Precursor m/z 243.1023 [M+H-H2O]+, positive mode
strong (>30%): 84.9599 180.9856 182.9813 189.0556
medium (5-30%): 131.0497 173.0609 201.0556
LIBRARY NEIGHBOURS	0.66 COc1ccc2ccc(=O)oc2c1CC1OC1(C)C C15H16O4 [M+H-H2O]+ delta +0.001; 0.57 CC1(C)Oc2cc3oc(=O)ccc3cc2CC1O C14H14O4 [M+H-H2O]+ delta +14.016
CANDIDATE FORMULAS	C15H16O4 (+2.8 ppm), C13H18F2OS (+3.6 ppm), C13H21FS2 (-4.9 ppm); 10 CHNOPSFCl formulas within 5 ppm
FORMULA	C15H16O4
PRECURSOR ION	C15H15O3+
FRAGMENTS	201.0556 C12H9O3+; 189.0556 C11H9O3+; 173.0609 C11H9O2+
NEUTRAL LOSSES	C3H6 (propene) to 201.0556
SMILES	COc1ccc2ccc(=O)oc2c1CC(=O)C(C)C
NAME	Isomeranzin
INSTRUMENT	Orbitrap ID-X
COLLISION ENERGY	30% (normalized)
